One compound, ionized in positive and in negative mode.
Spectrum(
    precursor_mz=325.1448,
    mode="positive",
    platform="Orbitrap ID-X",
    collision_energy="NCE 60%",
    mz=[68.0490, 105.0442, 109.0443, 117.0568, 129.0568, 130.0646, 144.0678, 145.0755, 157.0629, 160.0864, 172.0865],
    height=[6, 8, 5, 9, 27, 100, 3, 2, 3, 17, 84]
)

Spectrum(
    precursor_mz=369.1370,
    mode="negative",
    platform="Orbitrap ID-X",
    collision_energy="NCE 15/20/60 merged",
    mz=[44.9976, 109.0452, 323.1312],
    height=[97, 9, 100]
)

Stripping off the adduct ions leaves 324.1375 from 325.1448 as [M+H]+; 324.1388 from 369.1370 as [M+HCOO]-.
FORMULA	C18H17FN4O
FRAGMENTS	from the [M+HCOO]- precursor, 323.1312 C18H16FN4O-, 109.0452 C7H6F-
SMILES	Cn1nc(-c2ccccn2)cc1CNC(=O)Cc1ccc(F)cc1
